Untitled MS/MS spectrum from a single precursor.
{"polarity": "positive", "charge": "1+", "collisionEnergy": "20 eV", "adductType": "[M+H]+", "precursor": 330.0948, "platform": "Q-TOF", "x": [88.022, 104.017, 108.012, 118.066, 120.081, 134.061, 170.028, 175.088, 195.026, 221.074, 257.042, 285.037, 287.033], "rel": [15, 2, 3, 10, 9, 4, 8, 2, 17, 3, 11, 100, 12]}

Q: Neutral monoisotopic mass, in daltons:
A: 329.0868
Q: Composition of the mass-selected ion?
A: C13H20N3O3S2+
Q: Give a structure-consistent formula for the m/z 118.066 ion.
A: C8H8N+
Q: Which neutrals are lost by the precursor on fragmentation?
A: C2H7N (dimethylamine or ethylamine) to 285.037
Q: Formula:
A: C13H19N3O3S2
Q: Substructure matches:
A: amide, sulfonamide, thioether, benzene ring
Q: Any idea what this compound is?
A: 3-(dimethylsulfamoyl)-N-(3-methylphenyl)-1,3-thiazolidine-4-carboxamide
Q: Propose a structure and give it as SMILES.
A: Cc1cccc(NC(=O)C2CSCN2S(=O)(=O)N(C)C)c1
